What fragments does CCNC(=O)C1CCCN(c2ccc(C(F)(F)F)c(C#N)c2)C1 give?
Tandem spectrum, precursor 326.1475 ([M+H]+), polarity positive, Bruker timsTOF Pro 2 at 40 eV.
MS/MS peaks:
	253.095[100%]
	197.033[16%]
	225.064[14%]
	213.064[13%]
	233.089[12%]
	205.058[9%]
	179.042[7%]
	235.104[6%]
	213.083[4%]
	185.051[4%]
	199.048[4%]
	193.076[4%]
	214.074[3%]
	155.061[3%]
	211.048[2%]
